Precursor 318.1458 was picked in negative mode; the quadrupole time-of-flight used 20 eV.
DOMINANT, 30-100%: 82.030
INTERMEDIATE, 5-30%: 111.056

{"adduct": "[M+HCOO]-", "formula": "C15H19N3O2", "smiles": "O=C(NCCc1ccccc1C)NCc1cc(C)on1"}
